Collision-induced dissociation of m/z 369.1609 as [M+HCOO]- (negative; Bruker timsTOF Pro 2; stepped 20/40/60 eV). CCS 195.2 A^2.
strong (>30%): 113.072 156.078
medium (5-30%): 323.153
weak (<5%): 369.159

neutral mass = 324.1620
formula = C15H24N4O2S
precursor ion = C16H25N4O4S-
smiles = CC(C)(C)c1csc(CCNC(=O)NCC(=O)NC2CC2)n1
